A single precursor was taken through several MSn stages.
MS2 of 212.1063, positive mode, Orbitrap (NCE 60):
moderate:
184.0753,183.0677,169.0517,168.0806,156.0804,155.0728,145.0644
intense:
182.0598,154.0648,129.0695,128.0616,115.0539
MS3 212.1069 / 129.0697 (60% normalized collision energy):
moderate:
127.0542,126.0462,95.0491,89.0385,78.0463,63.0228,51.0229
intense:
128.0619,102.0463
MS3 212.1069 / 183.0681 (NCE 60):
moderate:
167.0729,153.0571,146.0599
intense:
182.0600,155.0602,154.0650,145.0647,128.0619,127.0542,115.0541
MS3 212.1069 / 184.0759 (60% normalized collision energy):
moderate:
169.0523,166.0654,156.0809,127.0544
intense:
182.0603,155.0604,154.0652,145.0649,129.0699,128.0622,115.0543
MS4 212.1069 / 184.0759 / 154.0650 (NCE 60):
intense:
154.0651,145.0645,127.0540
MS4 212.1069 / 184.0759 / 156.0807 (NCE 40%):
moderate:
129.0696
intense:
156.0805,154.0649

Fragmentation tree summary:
C14H14NO+, minus C2H5 gives C12H9NO+
C14H14NO+, minus C2H4 gives C12H10NO+, minus CH2O gives C11H8N+
C14H14NO+, minus C2H4 gives C12H10NO+, minus CO gives C11H10N+
adduct: [M+H-H2O]+
formula: C14H15NO2
smiles: CCn1cc(-c2ccccc2)c(C(=O)O)c1C
